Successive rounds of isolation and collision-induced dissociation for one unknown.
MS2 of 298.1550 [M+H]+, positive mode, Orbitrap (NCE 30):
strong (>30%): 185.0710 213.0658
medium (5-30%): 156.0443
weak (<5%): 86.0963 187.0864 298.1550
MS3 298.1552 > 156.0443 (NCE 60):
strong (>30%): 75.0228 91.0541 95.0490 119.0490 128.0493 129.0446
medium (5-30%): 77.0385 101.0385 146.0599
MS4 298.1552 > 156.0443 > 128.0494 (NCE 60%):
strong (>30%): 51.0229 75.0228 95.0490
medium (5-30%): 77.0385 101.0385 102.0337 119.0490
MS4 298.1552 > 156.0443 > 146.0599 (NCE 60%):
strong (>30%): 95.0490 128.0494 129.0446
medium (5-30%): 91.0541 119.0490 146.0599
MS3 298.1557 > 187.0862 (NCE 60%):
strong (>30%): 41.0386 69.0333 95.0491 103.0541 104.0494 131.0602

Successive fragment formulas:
C17H20N3O2+ -(C7H14N2O)-> C10H6NO+ -(CO)-> C9H6N+
C17H20N3O2+ -(C6H9NO)-> C11H11N2O+
Q: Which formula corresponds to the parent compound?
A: C17H19N3O2
Q: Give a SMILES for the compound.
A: C1CC1CN(C)C(=O)Cn1ccc(-c2ccccc2)nc1=O
